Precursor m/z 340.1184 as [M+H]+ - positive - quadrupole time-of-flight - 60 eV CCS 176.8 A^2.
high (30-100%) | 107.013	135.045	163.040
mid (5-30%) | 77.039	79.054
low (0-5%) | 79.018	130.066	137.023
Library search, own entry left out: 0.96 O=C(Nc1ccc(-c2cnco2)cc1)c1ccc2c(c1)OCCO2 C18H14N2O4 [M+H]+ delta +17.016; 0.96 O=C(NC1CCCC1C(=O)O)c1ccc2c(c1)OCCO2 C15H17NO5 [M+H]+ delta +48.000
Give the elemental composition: C19H17NO5
Which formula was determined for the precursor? C19H18NO5+
For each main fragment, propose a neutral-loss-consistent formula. 163.040 C9H7O3+, 135.045 C8H7O2+, 107.013 C6H3O2+, 79.054 C6H7+, 79.018 C5H3O+, 77.039 C6H5+
Propose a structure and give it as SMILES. O=C(O)C1CN(C(=O)c2ccc3c(c2)OCCO3)Cc2ccccc21
Give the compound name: 2-(2,3-dihydro-1,4-benzodioxine-6-carbonyl)-1,2,3,4-tetrahydroisoquinoline-4-carboxylic acid
